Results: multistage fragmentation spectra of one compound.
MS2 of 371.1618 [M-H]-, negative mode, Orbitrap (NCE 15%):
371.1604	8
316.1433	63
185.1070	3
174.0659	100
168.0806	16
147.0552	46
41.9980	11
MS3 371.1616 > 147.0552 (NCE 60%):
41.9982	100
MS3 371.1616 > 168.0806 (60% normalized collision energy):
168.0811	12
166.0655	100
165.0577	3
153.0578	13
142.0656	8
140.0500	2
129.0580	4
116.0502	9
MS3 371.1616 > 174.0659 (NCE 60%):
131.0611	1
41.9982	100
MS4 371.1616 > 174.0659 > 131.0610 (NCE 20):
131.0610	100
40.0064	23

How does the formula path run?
C21H19N6O- -(C15H14NO)-> C6H5N5-
C21H19N6O- -(C9H9N5O)-> C12H10N-
Write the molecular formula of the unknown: C21H20N6O
What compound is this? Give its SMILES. O=C(NC1CCCc2c1[nH]c1ccccc21)C(c1ccccc1)n1cnnn1
